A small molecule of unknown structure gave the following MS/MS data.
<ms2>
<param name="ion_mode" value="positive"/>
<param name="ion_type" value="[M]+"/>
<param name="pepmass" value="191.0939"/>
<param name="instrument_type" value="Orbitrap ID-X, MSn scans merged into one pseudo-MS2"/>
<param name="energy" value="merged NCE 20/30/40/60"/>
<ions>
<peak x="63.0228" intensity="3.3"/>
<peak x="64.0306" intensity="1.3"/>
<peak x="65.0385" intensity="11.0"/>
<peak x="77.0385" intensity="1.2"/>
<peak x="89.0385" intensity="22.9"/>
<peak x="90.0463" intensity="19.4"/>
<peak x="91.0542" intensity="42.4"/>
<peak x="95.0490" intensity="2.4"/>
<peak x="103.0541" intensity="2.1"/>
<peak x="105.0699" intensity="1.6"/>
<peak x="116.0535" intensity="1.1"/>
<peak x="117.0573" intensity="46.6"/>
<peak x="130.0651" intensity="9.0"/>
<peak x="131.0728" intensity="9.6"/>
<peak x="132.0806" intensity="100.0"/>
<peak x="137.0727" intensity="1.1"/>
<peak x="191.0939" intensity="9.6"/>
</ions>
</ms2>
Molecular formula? C11H13NO2. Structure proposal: CN1CC(CC(=O)O)c2ccccc21. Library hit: 2-(1-methyl-2,3-dihydro-1H-indol-3-yl)acetic acid.
